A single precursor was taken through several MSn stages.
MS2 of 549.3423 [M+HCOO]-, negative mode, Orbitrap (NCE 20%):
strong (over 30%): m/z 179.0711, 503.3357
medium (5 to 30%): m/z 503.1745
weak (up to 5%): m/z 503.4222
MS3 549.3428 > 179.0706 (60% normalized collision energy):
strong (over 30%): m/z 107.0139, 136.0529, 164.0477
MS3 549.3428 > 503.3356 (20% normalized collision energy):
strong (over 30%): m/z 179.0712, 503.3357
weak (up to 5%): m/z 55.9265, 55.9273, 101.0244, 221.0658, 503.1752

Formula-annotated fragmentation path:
C31H49O8- -(CH2O2)-> C30H47O6-
- Empirical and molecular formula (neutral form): C30H48O6
- What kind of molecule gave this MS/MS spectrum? Prenol lipids / Triterpenoids
- Give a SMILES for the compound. CC1CCC2(C(=O)O)CCC3(C)C(=CCC4C5(C)CC(O)C(O)C(C)(CO)C5CCC43C)C2C1(C)O
- Identify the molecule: Myrianthic acid
